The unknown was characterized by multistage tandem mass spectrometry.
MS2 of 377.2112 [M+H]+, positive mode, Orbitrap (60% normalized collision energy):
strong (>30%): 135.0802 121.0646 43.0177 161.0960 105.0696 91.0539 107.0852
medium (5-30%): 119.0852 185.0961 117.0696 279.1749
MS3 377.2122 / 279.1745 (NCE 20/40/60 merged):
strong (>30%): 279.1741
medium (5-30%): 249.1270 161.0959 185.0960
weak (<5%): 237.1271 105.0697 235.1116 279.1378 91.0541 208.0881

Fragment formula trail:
C22H30FO4+, minus C2H7FO3 gives C20H23O+
Q: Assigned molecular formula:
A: C22H29FO4
Q: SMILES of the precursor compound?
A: CC(=O)C1(O)CCC2C3CC(C)C4=CC(=O)C=CC4(C)C3(F)C(O)CC21C
Q: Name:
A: fluorometholone
